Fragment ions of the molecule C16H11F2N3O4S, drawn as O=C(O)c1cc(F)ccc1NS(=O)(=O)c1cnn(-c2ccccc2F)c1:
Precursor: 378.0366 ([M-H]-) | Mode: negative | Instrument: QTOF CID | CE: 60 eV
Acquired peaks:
+++ (over 30%): 141.0459 / 159.0367. ++ (5 to 30%): 110.0418 / 139.0299. + (up to 5%): 95.0309 / 109.0338 / 118.0295 / 133.0333.
Ion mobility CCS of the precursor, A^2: 178.0
